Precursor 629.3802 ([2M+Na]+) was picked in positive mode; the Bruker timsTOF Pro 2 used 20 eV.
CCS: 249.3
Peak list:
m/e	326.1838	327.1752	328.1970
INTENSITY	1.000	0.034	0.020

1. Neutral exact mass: 303.1947
2. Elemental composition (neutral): C17H25N3O2
3. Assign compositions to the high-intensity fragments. 326.1838 C17H25N3NaO2+
